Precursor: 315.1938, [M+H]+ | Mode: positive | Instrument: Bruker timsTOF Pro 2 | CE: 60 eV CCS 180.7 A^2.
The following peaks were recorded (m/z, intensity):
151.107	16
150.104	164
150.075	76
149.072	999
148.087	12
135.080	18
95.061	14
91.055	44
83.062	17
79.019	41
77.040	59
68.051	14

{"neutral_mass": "314.1855", "fragments": "150.104 C8H12N3+; 149.072 C8H9N2O+; 79.019 C5H3O+", "formula": "C16H22N6O", "smiles": "CCc1nc2n(n1)CCCC2NC(=O)c1cc2n(n1)CCCC2"}
